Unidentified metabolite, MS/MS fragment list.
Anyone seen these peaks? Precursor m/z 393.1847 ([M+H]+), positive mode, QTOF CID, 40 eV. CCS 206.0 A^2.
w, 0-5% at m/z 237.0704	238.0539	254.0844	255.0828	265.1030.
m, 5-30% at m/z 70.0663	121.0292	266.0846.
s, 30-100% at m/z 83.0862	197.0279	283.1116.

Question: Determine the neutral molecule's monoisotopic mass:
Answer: 392.1770
Question: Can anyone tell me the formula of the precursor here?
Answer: C20H29N2O4S+
Question: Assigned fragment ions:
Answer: 283.1116 C13H19N2O3S+; 266.0846 C13H16NO3S+; 197.0279 C9H9O3S+; 83.0862 C6H11+; 70.0663 C4H8N+
Question: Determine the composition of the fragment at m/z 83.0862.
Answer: C6H11+
Question: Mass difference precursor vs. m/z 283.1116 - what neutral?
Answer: C7H10O
Question: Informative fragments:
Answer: 70.0663 = pyrrolinium (proline/pyrrolidine immonium)
Question: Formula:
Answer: C20H28N2O4S
Question: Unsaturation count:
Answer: 8
Question: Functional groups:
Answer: amide, benzene ring, pyrrolidine
Question: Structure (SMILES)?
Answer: CCS(=O)(=O)c1ccc(C(=O)NC2CCN(C(=O)C3CCCCC3)C2)cc1
